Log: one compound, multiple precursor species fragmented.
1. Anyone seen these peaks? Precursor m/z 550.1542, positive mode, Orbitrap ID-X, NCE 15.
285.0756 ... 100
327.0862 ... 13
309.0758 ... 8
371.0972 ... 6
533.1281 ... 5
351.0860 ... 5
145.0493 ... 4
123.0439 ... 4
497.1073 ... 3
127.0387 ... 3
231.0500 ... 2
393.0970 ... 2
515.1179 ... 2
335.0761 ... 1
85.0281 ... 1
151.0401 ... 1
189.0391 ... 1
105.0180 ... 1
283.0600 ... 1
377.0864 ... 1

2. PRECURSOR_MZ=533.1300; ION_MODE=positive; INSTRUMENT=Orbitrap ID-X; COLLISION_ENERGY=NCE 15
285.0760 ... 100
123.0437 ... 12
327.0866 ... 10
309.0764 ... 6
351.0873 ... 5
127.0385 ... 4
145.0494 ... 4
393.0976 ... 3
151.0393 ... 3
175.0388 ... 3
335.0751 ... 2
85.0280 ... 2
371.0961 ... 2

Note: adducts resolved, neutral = 532.1204 from 550.1542 as [M+NH4]+; 532.1227 from 533.1300 as [M+H]+.
1. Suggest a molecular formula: C25H24O13
2. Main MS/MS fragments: from the [M+H]+ precursor, 351.0873 C20H15O6+; 327.0866 C18H15O6+; 309.0764 C18H13O5+; 285.0760 C16H13O5+; 123.0437 C7H7O2+
3. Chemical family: Isoflavonoids / Furanoisoflavonoids
4. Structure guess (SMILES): O=C(O)CC(=O)OCC1OC(Oc2ccc3c(c2)OCC2c4cc5c(cc4OC32)OCO5)C(O)C(O)C1O
5. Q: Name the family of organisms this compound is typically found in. Fabaceae
